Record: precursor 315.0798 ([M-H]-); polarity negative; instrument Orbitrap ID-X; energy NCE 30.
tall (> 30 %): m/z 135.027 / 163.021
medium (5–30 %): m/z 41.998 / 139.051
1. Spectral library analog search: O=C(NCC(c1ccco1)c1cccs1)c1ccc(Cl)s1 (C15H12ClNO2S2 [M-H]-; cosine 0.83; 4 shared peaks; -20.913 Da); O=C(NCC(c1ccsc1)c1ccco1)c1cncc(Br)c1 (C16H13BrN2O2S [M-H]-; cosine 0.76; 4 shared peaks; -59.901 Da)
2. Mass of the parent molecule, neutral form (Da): 316.0882
3. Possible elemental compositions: C11H23Cl2N2O2P (-1.1 ppm), C17H17O4P (+2.0 ppm), C15H18ClFO4 (-2.2 ppm), C16H16N2O3S (-3.4 ppm); 32 CHNOPSFCl formulas within 5 ppm
4. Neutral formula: C16H16N2O3S
5. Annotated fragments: 163.021 C9H7OS-, 139.051 C6H7N2O2-, 135.027 C8H7S-
6. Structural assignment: Cc1noc(C)c1C(=O)NCC(c1ccco1)c1cccs1
